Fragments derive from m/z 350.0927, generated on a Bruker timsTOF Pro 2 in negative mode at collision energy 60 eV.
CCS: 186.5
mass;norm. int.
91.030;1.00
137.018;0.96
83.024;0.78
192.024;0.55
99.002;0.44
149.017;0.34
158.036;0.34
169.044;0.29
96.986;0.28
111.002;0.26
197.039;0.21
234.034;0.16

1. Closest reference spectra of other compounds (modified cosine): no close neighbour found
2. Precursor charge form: [M-H]-
3. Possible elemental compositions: C14H17N5O4S (-0.4 ppm), C19H17ClF3N (-0.5 ppm), C8H20Cl2FN7O3 (+3.1 ppm), C18H9N9 (+5.4 ppm), C14H17F4N3OS (-8.2 ppm); 94 CHNOPSFCl formulas within 10 ppm
4. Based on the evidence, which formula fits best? C14H17N5O4S
5. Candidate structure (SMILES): COC1CC(c2nc(C)no2)N(C(=O)c2csc(NC(C)=O)n2)C1
